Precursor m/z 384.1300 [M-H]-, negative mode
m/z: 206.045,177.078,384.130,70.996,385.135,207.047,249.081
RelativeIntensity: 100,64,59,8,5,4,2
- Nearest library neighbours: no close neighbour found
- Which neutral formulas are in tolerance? C19H20FN5OS (0.0 ppm), C20H21FN3O2P (+4.5 ppm), C12H24ClF4N3O4 (-4.9 ppm), C16H16FN9O2 (-9.9 ppm); 105 CHNOPSFCl formulas within 10 ppm
- Suggest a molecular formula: C19H20FN5OS
- Structure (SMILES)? Cc1nc(Cc2ccc(F)cc2)sc1C(=O)NCc1ccnc(N(C)C)n1
- Instrument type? Bruker timsTOF Pro 2
- Which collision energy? 20 eV
- CCS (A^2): 205.7
